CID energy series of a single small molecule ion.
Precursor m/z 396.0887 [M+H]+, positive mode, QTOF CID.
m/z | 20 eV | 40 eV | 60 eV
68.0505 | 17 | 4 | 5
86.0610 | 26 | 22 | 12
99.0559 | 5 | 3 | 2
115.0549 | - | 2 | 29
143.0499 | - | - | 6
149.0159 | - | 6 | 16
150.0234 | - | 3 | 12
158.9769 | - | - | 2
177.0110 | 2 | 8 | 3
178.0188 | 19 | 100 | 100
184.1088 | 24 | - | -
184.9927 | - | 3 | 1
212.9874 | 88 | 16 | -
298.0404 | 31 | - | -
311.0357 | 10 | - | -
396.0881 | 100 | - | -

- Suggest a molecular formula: C18H19Cl2N3O3
- Compound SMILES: O=C(C1CC1c1ccc(Cl)cc1Cl)N1CC(O)CC1c1nnc(CC)o1
